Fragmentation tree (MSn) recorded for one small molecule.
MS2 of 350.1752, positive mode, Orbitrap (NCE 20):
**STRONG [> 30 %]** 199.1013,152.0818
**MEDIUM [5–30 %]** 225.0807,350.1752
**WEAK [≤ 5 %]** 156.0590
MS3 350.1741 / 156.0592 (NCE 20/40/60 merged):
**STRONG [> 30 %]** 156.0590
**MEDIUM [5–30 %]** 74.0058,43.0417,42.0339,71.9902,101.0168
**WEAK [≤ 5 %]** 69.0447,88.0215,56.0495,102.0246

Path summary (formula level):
C15H24N7OS+, minus C9H14N4O gives C6H10N3S+
Question: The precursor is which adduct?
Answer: [M+H]+
Question: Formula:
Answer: C15H23N7OS
Question: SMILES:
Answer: CCc1nsc(N2CCN(C(=O)Nc3cn(C)nc3CC)CC2)n1
